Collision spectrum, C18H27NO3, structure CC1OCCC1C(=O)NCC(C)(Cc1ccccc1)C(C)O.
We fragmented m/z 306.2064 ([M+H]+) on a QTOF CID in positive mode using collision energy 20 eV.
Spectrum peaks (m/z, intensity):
ProductMz	85.0660	91.0553	113.0607	117.0709	130.0871	142.0874	159.1177	176.1441	288.1966	306.2073
intensity	14	2	29	9	18	35	58	37	100	25
CCS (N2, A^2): 172.2
